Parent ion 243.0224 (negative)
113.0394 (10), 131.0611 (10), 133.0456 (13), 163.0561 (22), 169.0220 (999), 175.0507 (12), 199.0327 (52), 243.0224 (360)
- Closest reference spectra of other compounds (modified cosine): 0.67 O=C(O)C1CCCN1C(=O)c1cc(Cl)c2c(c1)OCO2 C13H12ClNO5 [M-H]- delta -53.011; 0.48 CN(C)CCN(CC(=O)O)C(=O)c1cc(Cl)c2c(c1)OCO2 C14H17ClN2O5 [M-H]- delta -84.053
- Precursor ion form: [M-H]-
- Monoisotopic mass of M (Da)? 244.0303
- From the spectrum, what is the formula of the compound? C11H10ClFO3
- NEUTRAL_LOSSES: CO2 (carbon dioxide) to 199.0327
- Substructures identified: carboxylic acid, benzene ring, aryl fluoride, aryl chloride
- What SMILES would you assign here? O=C(O)C1CCOC1c1ccc(Cl)c(F)c1
- MS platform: Orbitrap ID-X, MSn scans merged into one pseudo-MS2
- CE: merged NCE 20/30/40/60
